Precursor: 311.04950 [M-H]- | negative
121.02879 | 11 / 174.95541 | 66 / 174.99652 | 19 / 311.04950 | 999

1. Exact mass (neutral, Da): 312.0569
2. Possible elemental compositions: C16H12N2O3S (-0.3 ppm), C6H16ClF2N4O4P (+0.6 ppm), C9H12N8OS2 (-2.5 ppm), C12H15ClF2O5 (-2.7 ppm); 39 CHNOPSFCl formulas within 5 ppm
3. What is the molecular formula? C16H12N2O3S
4. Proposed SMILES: COC(=O)c1ccc(C(=O)Nc2ccc3scnc3c2)cc1
5. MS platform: Orbitrap ID-X
6. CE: NCE 20%
